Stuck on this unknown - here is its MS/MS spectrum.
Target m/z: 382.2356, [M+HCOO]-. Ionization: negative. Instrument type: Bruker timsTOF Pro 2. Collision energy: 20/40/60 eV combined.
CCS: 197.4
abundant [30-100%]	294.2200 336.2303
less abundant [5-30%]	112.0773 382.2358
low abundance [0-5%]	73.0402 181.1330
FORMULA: C18H31N3O3
SMILES: CC(=O)NCC(=O)NCC1CCC(CNC(=O)C2(C)CCC2)CC1
NAME: 1-methyl-N-{[(1r,4r)-4-[(2-acetamidoacetamido)methyl]cyclohexyl]methyl}cyclobutane-1-carboxamide
